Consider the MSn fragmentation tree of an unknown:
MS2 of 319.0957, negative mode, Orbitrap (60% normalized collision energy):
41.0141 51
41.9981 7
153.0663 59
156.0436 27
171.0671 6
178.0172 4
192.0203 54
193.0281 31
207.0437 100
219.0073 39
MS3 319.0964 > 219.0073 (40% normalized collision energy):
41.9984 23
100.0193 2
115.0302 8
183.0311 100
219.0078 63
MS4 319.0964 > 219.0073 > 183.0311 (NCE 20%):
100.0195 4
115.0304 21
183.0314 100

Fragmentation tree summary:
C15H16ClN4O2- -(C6H12O)-> C9H4ClN4O- -(ClH)-> C9H3N4O-
{"adduct": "[M-H]-", "formula": "C15H17ClN4O2", "smiles": "Cn1nc(-c2ccccc2Cl)nc1NC(=O)C1CCOCC1"}
